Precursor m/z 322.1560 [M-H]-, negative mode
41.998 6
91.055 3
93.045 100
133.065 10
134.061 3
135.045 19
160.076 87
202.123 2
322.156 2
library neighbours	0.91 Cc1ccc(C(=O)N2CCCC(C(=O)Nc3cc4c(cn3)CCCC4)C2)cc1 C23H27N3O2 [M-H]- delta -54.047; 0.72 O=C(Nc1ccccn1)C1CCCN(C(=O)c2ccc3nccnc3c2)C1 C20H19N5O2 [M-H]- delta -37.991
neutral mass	323.1634
candidate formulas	C19H21N3O2 (-0.3 ppm), C11H25N5O4S (+1.7 ppm), C12H21N9S (-2.4 ppm), C13H27Cl2N5 (-3.3 ppm); 14 CHNOPSFCl formulas within 5 ppm
formula	C19H21N3O2
groups	amide, benzene ring, pyridine, piperidine
smiles	Cc1ccc(C(=O)N2CCCC(C(=O)Nc3ccncc3)C2)cc1
instrument	Orbitrap ID-X
collision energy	NCE 45
